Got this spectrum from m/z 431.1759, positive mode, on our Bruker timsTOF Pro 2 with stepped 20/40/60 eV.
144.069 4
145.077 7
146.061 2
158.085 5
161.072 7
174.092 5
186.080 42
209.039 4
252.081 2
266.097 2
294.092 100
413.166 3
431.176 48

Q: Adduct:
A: [M+H]+
Q: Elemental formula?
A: C21H26N4O4S
Q: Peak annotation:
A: 413.166 C21H25N4O3S+; 174.092 C11H12NO+; 158.085 C10H10N2+; 145.077 C9H9N2+; 144.069 C9H8N2+
Q: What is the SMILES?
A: CCOc1ccc(NC(=O)CCc2nc3cc(S(=O)(=O)N(C)C)ccc3n2C)cc1
